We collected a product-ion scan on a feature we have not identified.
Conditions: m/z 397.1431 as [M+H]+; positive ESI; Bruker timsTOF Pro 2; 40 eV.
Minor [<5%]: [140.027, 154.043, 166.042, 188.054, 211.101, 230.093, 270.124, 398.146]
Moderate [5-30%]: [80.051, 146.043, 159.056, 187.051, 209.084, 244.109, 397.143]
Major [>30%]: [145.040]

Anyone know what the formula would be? C21H21ClN4O2
Any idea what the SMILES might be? Cc1onc(-c2ccncc2)c1C(=O)N1CCCN(c2ccccc2Cl)CC1
